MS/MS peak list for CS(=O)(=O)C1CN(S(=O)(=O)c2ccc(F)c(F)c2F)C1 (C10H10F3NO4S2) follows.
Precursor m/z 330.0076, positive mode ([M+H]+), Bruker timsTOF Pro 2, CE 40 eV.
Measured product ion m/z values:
m/z 119.0111 I 90 | m/z 131.0108 I 817 | m/z 147.0057 I 942 | m/z 159.0167 I 508 | m/z 178.9768 I 58 | m/z 194.9724 I 1000
Collision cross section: 160.7
